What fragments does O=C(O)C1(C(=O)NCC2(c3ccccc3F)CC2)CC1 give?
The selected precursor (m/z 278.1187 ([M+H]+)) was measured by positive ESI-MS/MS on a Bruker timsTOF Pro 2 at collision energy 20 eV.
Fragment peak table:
+++, >30% at m/z 130.051,149.077,166.104.
++, 5-30% at m/z 109.046,112.040,113.024,192.083,232.077,260.109,278.120.
+, <5% at m/z 95.014,147.061.
Collision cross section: 160.5
